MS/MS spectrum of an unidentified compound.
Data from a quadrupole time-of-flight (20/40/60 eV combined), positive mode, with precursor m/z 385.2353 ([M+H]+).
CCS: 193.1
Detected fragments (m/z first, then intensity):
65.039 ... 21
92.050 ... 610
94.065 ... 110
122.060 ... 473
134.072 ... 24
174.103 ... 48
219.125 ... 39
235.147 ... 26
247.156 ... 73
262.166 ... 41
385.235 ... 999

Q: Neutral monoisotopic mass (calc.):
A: 384.2274
Q: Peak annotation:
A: 122.060 C7H8NO+; 94.065 C6H8N+; 92.050 C6H6N+
Q: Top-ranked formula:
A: C20H28N6O2
Q: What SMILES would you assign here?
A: COc1ncccc1CNC1CCN(c2nc(C(=O)N(C)C)nc(C)c2C)C1
